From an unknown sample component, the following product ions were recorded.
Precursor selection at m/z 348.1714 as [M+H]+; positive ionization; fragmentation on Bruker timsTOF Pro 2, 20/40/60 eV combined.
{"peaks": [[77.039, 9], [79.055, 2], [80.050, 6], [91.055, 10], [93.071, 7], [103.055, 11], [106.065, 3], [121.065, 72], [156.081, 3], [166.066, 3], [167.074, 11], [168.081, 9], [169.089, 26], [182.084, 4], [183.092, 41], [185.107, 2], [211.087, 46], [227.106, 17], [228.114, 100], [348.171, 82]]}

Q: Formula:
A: C21H21N3O2
Q: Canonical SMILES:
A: O=C(NC1CCCc2occc21)NC(c1ccccc1)c1ccncc1
Q: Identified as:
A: 1-[phenyl(pyridin-4-yl)methyl]-3-(4,5,6,7-tetrahydro-1-benzofuran-4-yl)urea
